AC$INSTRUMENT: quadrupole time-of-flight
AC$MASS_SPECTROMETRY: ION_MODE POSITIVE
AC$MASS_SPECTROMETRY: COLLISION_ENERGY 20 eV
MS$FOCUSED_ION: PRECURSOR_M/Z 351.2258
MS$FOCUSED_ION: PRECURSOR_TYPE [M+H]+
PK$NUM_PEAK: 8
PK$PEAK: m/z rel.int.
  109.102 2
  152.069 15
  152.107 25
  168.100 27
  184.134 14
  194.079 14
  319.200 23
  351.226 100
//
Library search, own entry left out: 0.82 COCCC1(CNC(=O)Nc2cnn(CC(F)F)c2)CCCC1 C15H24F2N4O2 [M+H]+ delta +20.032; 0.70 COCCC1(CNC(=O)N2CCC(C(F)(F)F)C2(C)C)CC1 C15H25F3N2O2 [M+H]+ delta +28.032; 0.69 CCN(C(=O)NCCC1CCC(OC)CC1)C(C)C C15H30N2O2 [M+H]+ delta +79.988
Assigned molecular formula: C17H29F3N2O2
Top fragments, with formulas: 319.200 C16H26F3N2O+; 194.079 C8H11F3NO+; 168.100 C7H13F3N+; 152.107 C9H14NO+; 152.069 C6H9F3N+
Inferred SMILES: COCCC1(CNC(=O)N2CCC(C(F)(F)F)C2(C)C)CCCC1
